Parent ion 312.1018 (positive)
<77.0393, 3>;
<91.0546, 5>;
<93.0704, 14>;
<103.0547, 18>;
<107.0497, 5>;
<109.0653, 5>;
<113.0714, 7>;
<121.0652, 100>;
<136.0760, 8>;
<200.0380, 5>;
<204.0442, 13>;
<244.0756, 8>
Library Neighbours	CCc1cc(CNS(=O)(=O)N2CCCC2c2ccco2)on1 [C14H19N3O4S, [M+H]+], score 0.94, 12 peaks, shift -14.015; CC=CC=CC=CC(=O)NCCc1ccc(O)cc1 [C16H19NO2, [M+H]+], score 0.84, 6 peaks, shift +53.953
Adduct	[M+H]+
Neutral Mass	311.0940
Formula	C13H17N3O4S
Groups	sulfonamide, pyrrolidine, furan
Smiles	Cc1cc(CNS(=O)(=O)N2CCCC2c2ccco2)on1
Name	2-(furan-2-yl)-N-[(3-methyl-1,2-oxazol-5-yl)methyl]pyrrolidine-1-sulfonamide
Instrument	Bruker timsTOF Pro 2
Collision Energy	20 eV
Ccs	159.7
